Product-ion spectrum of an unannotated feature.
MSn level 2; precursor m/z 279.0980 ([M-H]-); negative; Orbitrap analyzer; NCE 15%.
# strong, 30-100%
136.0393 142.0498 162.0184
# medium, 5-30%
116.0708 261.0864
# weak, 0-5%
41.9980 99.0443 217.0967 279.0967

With [M-H]- as the ion type, we get M = 279.0980 + 1.0073 = 280.1053.
Q: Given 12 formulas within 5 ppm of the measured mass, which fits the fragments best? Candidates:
C8H17ClN6O3 +0.8 ppm, 56%
C11H18F2N2O2S -1.5 ppm, 98%
C13H16N2O5 -2.3 ppm, 100%
C12H22FO2PS -3.4 ppm, 7%
C13H16N2O5 explains m/z 217.0967 as C12H13N2O2-, a fragment for which C11H18F2N2O2S has no subformula.
C13H16N2O5 accounts for the largest share of fragment intensity and is selected (-2.3 ppm, RDBE 7).
Fragment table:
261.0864 C13H13N2O4-, loss of water (H2O)
217.0967 C12H13N2O2-, loss of CH2O3
162.0184 C8H4NO3-, loss of C5H11NO2
142.0498 C6H8NO3-, loss of C7H7NO2
136.0393 C7H6NO2-, loss of C6H9NO3
116.0708 C5H10NO2-, loss of C8H5NO3
Fragments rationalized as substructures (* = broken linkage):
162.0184 *C(=O)Nc1ccccc1C(=O)O
142.0498 *C(=O)NC(C(=O)O)C(C)C
136.0393 *Nc1ccccc1C(=O)O
116.0708 *NC(C(=O)O)C(C)C
The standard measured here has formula C13H16N2O5 and structure CC(C)C(NC(=O)Nc1ccccc1C(=O)O)C(=O)O.
Class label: Carboxylic acids and derivatives / Amino acids, peptides, and analogues
